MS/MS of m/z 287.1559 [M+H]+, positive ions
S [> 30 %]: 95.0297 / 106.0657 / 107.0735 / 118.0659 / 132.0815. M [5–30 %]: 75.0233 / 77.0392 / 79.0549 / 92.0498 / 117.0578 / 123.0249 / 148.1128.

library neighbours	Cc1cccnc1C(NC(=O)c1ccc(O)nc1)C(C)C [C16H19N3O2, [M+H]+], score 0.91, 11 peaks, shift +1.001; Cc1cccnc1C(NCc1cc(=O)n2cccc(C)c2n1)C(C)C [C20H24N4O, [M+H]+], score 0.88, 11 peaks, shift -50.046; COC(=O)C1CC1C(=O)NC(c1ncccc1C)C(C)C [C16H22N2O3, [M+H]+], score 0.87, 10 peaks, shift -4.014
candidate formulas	C17H19FN2O (+1.7 ppm), C11H21F3N2O3 (-6.3 ppm), C10H24FN2O4P (+10.0 ppm); 21 CHNOPSFCl formulas within 10 ppm
formula	C17H19FN2O
fragments	123.0249 C7H4FO+; 107.0735 C7H9N+; 95.0297 C6H4F+
smiles	Cc1cccnc1C(NC(=O)c1ccccc1F)C(C)C
instrument	Bruker timsTOF Pro 2
collision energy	60 eV
ccs	165.4
